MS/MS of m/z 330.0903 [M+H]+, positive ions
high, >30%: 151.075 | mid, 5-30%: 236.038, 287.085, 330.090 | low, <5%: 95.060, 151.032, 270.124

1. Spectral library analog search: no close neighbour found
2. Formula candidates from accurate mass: C16H15N3O3S (-1.2 ppm), C10H14F3N3O6 (-1.4 ppm), C9H18ClFN5O3P (+3.2 ppm), C10H21Cl2N5OS (-4.1 ppm), C9H17F5NO4P (+4.5 ppm); 38 CHNOPSFCl formulas within 5 ppm
3. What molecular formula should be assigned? C16H15N3O3S
4. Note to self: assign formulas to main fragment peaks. 151.075 C9H11O2+
5. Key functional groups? methoxy, thioether, benzene ring, pyridine
6. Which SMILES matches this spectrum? COc1cc(CSc2nc(=O)n3ccccc3n2)cc(OC)c1
7. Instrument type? Orbitrap ID-X
8. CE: NCE 20%
